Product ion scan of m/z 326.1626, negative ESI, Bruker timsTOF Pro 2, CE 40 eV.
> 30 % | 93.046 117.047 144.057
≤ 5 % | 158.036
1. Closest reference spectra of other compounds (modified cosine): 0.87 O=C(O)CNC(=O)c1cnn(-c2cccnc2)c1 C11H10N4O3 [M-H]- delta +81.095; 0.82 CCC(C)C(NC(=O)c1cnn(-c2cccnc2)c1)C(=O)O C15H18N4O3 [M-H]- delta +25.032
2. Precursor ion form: [M-H]-
3. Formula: C17H21N5O2
4. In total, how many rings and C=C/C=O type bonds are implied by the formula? 10
5. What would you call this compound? N-(1-acetyl-2-methylpiperidin-4-yl)-1-(pyridin-4-yl)-1H-pyrazole-4-carboxamide
6. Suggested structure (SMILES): c1c(C(=O)NC2CCN(C(C)=O)C(C)C2)cnn1-c1ccncc1
